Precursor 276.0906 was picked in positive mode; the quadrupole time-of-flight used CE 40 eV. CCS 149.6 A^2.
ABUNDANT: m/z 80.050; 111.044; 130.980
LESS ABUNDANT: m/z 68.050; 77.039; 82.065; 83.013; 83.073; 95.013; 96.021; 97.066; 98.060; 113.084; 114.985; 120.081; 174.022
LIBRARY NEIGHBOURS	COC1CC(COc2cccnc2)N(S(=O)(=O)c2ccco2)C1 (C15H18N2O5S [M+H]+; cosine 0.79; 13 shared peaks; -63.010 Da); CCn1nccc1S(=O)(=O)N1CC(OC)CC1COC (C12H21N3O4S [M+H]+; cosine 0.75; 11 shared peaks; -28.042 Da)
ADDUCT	[M+H]+
FORMULA	C11H17NO5S
FRAGMENTS	130.980 C4H3O3S+, 113.084 C6H11NO+, 111.044 C6H7O2+, 98.060 C5H8NO+, 97.066 C6H9O+, 82.065 C5H8N+, 80.050 C5H6N+, 68.050 C4H6N+
SMILES	COCC1CC(OC)CN1S(=O)(=O)c1ccco1
NAME	(2S,4R)-1-(furan-2-sulfonyl)-4-methoxy-2-(methoxymethyl)pyrrolidine
